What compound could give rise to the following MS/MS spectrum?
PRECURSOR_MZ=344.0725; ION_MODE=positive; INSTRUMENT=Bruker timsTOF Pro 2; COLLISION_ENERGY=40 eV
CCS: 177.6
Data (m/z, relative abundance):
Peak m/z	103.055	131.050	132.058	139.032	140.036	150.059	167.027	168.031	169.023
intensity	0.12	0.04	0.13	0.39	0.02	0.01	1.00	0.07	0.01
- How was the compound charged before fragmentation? [M+H]+
- Neutral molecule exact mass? 343.0645
- Assign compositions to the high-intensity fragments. 167.027 C9H8ClO+, 139.032 C8H8Cl+, 131.050 C9H7O+, 103.055 C8H7+
- Single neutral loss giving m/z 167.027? C6H11NO3S
- Formula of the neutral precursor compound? C15H18ClNO4S
- Translate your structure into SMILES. O=C(NC1CCS(=O)(=O)CC1)C1CCOc2ccc(Cl)cc21
- What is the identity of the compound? 6-chloro-N-(1,1-dioxo-1lambda6-thian-4-yl)-3,4-dihydro-2H-1-benzopyran-4-carboxamide
